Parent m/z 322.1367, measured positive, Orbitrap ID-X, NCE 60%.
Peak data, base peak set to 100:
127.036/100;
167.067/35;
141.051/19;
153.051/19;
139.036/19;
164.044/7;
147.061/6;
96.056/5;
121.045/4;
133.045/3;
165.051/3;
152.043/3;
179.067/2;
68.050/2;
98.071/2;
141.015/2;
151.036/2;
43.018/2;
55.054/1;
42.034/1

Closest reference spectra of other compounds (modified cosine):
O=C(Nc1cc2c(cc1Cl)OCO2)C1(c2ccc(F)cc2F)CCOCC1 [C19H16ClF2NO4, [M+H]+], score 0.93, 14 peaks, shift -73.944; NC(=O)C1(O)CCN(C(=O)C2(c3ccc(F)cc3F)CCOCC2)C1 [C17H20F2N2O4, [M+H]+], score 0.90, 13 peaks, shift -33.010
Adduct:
[M+H]+
Formulas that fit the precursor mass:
C10H23Cl2F2N5 (-1.4 ppm), C16H17F2N3O2 (+1.7 ppm), C15H22ClF2NO2 (-4.0 ppm); 19 CHNOPSFCl formulas within 5 ppm
What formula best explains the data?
C16H17F2N3O2
Rings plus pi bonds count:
9
2D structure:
c1(NC(=O)C2(c3ccc(F)cc3F)CCOCC2)cnn(C)c1
